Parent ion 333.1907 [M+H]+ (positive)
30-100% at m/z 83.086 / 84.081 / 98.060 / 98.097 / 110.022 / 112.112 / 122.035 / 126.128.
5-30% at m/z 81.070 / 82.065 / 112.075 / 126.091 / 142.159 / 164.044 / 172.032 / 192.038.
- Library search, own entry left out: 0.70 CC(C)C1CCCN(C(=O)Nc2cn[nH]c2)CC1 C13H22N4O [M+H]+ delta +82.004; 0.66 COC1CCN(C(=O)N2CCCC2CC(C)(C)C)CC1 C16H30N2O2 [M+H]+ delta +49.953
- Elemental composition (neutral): C15H23F3N4O
- SMILES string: CC(C)C1CCCN(C(=O)Nc2cnn(CC(F)(F)F)c2)CC1
- Which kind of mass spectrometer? Bruker timsTOF Pro 2
- CE: 60 eV
- Collision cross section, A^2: 180.3
